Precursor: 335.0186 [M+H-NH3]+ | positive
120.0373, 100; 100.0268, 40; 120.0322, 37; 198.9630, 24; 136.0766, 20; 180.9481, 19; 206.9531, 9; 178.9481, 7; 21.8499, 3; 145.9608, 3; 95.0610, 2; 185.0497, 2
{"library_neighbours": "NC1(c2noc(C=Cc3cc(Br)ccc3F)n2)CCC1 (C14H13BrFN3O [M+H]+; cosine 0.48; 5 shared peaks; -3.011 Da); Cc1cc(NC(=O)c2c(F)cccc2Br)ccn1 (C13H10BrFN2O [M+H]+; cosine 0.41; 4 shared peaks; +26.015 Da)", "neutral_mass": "351.0383", "formula": "C15H15BrFN3O", "smiles": "NC1(c2noc(C=Cc3cc(Br)ccc3F)n2)CCCC1", "instrument": "Bruker timsTOF Pro 2", "collision_energy": "60 eV", "ccs": "172.2"}
